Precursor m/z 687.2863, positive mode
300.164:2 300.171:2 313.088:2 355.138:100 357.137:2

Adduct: [2M+Na]+
Formula: C16H20N4O4
Fragments: 355.138 C16H20N4NaO4+
Instrument: Bruker timsTOF Pro 2
Collision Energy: 40 eV
Ccs: 257.5
